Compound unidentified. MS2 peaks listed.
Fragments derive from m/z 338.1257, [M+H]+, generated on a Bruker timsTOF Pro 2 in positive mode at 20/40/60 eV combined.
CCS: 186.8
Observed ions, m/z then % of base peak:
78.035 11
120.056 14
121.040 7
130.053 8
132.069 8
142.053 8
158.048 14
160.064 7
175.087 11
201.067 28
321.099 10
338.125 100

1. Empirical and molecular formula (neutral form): C17H15N5O3
2. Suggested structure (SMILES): COc1ccc(-n2ccc(C(=O)Nc3cnccc3C(N)=O)n2)cc1
